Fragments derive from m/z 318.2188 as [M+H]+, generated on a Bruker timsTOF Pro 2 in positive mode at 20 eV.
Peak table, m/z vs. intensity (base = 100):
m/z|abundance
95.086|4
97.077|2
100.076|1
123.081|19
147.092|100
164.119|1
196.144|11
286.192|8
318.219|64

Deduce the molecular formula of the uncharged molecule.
C18H27N3O2
Name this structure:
2-cyclopentylidene-1-[(2S,4R)-2-(4,5-dimethyl-1H-imidazol-2-yl)-4-methoxypyrrolidin-1-yl]propan-1-one
Structure, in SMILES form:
O(C)C1CC(c2nc(C)c(C)[nH]2)N(C(=O)C(C)=C2CCCC2)C1
